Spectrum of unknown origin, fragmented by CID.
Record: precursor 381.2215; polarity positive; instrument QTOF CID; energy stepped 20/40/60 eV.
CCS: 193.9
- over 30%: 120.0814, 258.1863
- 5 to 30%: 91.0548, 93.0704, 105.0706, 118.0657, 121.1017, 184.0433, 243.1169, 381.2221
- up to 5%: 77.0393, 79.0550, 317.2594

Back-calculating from [M+H]+, 381.2215 - 1.0073 yields a neutral mass of 380.2142 Da.
Of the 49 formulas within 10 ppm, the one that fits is C20H32N2O3S (+2.3 ppm, RDBE 6).
Which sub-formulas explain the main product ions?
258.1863 C17H24NO+, loss of C3H9NO2S
184.0433 C8H10NO2S+, loss of C12H23NO
121.1017 C9H13+, loss of C11H20N2O3S
120.0814 C8H10N+, loss of C12H23NO3S
118.0657 C8H8N+, loss of C12H25NO3S
93.0704 C7H9+, loss of C13H24N2O3S
91.0548 C7H7+, loss of C13H26N2O3S; benzyl/tropylium
Fragmentation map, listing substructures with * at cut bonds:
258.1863 *Cc1ccccc1CNC(=O)CCC1CCCCC1
120.0814 *Cc1ccccc1CN*
118.0657 *Cc1ccccc1CN*
We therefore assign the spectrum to CC(C)NS(=O)(=O)Cc1ccccc1CNC(=O)CCC1CCCCC1, a compound of formula C20H32N2O3S.
